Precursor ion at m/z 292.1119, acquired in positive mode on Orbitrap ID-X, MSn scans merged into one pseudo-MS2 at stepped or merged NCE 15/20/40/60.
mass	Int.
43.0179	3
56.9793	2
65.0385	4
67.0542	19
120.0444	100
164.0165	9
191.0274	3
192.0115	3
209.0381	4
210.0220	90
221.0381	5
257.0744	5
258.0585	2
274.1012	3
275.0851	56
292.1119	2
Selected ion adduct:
[M+H]+
Neutral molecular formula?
C14H17N3O2S
Q: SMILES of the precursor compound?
Cc1ccc(-c2nc(C(=O)NCC(N)C3CC3)cs2)o1
